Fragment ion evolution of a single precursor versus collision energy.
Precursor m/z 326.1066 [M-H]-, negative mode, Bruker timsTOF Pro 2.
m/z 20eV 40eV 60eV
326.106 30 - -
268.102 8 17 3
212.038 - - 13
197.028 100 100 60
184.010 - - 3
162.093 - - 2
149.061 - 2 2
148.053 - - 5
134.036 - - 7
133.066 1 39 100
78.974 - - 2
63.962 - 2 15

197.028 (C9H9O3S-) is most intense at low collision energy but is overtaken by 133.066 (C9H9O-) at high collision energy.
FRAGMENTS	268.102 C13H18NO3S-; 212.038 C9H10NO3S-; 197.028 C9H9O3S-; 133.066 C9H9O-; 63.962 O2S-
FORMULA	C15H21NO5S
SMILES	CCC(C)N(CC(=O)O)S(=O)(=O)c1ccc2c(c1)CC(C)O2
